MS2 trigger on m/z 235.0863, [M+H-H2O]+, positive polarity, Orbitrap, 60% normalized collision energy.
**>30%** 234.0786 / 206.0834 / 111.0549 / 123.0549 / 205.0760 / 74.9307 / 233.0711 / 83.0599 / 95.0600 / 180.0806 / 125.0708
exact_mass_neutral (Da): 252.0899. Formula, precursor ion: C15H11N2O+. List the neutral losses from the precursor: CH2O (formaldehyde) to 205.0760. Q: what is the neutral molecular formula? C15H12N2O2. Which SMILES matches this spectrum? O=C(O)c1cc2ccccc2n1Cc1ccncc1.
